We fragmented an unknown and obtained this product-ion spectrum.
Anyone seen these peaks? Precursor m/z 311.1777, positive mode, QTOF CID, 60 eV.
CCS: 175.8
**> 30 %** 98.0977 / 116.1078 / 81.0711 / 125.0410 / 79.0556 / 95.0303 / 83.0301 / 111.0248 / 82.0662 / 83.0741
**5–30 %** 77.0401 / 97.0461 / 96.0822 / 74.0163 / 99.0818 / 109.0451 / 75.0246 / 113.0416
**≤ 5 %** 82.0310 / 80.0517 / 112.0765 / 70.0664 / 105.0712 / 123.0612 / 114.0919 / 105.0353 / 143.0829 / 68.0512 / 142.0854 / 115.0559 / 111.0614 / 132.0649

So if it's [M+H]+, the molecule itself is 311.1777 - 1.0073 = 310.1704 Da.
10 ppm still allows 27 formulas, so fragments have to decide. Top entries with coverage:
C13H24F2N2O4 0.0 ppm, 59%
C16H23FN2O3 +3.7 ppm, 77%
C11H21F3N6O -8.0 ppm, 63%
C9H20F2N8O2 +8.7 ppm, 65%
Top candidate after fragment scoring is C16H23FN2O3 at +3.7 ppm with RDBE 6.
Candidate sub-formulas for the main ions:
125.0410 C7H6FO+, loss of C9H18N2O2
116.1078 C6H14NO+, loss of C10H10FNO2
98.0977 C6H12N+, loss of C10H12FNO3
95.0303 C6H4F+, loss of C10H20N2O3
81.0711 C6H9+, loss of C10H15FN2O3
Bond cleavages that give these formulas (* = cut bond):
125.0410 *COc1ccc(F)cc1
116.1078 *N1CCC(C)C1CO
98.0977 *CC1C(C)CCN1*
95.0303 *c1ccc(F)cc1
Solution: N-[1-(4-fluorophenoxy)propan-2-yl]-2-(hydroxymethyl)-3-methylpyrrolidine-1-carboxamide (C16H23FN2O3), SMILES O=C(NC(C)COc1ccc(F)cc1)N1CCC(C)C1CO.
